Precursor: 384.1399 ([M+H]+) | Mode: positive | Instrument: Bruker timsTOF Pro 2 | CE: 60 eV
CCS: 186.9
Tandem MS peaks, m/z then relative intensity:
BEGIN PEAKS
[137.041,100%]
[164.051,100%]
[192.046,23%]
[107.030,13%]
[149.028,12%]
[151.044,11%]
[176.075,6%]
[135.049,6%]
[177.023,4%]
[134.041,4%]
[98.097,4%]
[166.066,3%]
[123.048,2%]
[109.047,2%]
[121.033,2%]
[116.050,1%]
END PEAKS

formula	C17H22FN3O4S
smiles	COc1ccc(F)c2[nH]c(C(=O)NCC3CCN(S(C)(=O)=O)CC3)cc12
